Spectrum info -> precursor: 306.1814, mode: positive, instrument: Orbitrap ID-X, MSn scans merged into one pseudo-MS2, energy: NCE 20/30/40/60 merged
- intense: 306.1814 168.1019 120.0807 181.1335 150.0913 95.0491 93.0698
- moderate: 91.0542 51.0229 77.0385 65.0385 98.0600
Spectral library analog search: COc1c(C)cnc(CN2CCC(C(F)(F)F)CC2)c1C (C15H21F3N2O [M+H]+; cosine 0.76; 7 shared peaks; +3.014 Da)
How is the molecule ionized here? [M+H]+
MolecularFormula: C16H23N3O3
Candidate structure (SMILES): COc1c(C)cnc(CN(C)C(=O)C2CC(=O)N(C)C2)c1C
